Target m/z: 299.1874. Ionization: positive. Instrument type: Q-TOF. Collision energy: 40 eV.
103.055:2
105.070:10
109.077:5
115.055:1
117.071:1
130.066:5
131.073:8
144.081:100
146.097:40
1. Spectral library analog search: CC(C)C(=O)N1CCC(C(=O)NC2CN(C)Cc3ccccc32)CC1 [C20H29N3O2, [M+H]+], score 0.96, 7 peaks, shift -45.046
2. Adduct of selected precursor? [M+H]+
3. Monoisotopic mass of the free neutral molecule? 298.1794
4. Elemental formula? C17H22N4O
5. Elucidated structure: Cc1n[nH]c(C)c1CC(=O)NC1CN(C)Cc2ccccc21
6. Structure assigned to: 2-(3,5-dimethyl-1H-pyrazol-4-yl)-N-(2-methyl-1,2,3,4-tetrahydroisoquinolin-4-yl)acetamide
